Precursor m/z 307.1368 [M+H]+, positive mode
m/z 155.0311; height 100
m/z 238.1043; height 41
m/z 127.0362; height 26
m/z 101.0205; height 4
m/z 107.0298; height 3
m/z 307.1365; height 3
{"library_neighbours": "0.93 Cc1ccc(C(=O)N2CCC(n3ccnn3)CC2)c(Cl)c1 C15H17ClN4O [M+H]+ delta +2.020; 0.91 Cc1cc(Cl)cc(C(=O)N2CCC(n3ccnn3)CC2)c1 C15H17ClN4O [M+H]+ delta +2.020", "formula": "C15H16F2N4O", "smiles": "Cc1cc(C(=O)N2CCCC(n3ccnn3)C2)c(F)cc1F", "instrument": "Bruker timsTOF Pro 2", "collision_energy": "stepped 20/40/60 eV", "ccs": "169.5"}
